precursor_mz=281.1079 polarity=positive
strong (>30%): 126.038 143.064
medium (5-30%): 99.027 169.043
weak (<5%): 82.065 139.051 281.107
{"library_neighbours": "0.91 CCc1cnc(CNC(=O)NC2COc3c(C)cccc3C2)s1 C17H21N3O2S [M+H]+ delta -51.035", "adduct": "[M+H]+", "candidate_formulas": "C12H16N4O2S (+4.4 ppm), C11H18ClFN2O3 (+5.8 ppm), C10H18FN2O4P (+6.4 ppm), C11H20O6S (+9.2 ppm); 33 CHNOPSFCl formulas within 10 ppm", "formula": "C12H16N4O2S", "fragments": "169.043 C7H9N2OS+, 143.064 C6H11N2S+, 139.051 C6H7N2O2+, 126.038 C6H8NS+", "smiles": "CCc1cnc(CNC(=O)Nc2c(C)noc2C)s1", "name": "1-(3,5-dimethyl-1,2-oxazol-4-yl)-3-[(5-ethyl-1,3-thiazol-2-yl)methyl]urea", "instrument": "Bruker timsTOF Pro 2", "collision_energy": "stepped 20/40/60 eV"}
